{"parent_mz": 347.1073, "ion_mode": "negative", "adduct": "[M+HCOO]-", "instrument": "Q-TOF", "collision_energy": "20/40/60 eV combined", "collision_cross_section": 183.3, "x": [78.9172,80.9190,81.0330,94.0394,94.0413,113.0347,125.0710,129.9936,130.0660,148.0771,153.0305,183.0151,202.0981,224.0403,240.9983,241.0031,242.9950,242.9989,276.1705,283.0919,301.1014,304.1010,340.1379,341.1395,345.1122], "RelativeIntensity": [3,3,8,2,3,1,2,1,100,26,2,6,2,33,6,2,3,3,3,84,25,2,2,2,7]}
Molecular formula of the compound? C16H18N2O2S. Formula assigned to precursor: C17H19N2O4S-. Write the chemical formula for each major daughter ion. 283.0919 C16H15N2OS-; 148.0771 C9H10NO-; 130.0660 C9H8N-. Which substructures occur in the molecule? alcohol, urea, benzene ring, thiophene. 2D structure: CC(NC(=O)NC1c2ccccc2CC1O)c1cccs1.
